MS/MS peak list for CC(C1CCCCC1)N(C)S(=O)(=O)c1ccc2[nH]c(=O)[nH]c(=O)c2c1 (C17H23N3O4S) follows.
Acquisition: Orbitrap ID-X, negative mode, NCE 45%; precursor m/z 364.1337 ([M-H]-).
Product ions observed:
Masse 41.9981, Int. 2 / Masse 121.0164, Int. 10 / Masse 136.0272, Int. 5 / Masse 160.0272, Int. 100 / Masse 163.0143, Int. 15 / Masse 176.0221, Int. 13 / Masse 223.9892, Int. 10 / Masse 364.1333, Int. 14
